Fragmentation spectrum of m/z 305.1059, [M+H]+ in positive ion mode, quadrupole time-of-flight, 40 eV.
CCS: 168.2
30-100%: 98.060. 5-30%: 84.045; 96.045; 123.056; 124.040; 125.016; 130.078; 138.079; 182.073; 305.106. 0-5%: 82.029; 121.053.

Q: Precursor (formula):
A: C16H18ClN2O2+
Q: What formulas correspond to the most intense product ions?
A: 182.073 C10H13ClN+; 138.079 C7H10N2O+; 125.016 C7H6Cl+; 124.040 C6H6NO2+; 123.056 C6H7N2O+; 98.060 C5H8NO+; 96.045 C5H6NO+; 84.045 C4H6NO+
Q: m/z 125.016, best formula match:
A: C7H6Cl+
Q: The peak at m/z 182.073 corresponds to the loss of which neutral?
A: C6H5NO2
Q: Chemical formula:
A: C16H17ClN2O2
Q: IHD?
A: 9
Q: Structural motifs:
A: amide; benzene ring; aryl chloride
Q: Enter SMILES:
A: Cc1nc(C)c(C(=O)NC2(Cc3cccc(Cl)c3)CC2)o1
